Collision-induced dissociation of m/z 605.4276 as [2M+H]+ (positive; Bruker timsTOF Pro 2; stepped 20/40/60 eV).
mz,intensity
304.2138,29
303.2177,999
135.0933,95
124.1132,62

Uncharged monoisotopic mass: 302.2107
Deduce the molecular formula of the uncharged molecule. C17H26N4O
Inferred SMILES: N1CCC2(C(=O)NCc3cc(C4CC4)n(C)n3)CCCCC12
